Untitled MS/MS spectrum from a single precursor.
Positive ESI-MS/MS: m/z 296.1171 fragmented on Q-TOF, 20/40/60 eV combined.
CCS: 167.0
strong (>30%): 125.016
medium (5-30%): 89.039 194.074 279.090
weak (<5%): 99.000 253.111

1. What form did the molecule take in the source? [M+H]+
2. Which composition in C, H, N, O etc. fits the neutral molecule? C14H18ClN3O2
3. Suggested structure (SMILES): c1(Cl)ccc(CN(CCC(=O)NC(N)=O)C2CC2)cc1
